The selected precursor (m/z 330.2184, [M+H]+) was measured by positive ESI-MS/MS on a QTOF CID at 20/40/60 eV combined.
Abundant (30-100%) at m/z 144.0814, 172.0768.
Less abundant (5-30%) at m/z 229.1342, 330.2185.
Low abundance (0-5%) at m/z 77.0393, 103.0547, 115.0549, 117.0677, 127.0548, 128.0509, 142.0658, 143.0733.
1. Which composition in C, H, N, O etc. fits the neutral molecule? C19H27N3O2
2. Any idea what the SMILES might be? CC(C(=O)NC(C)(C)C)N(C)Cc1cc2ccccc2n(C)c1=O
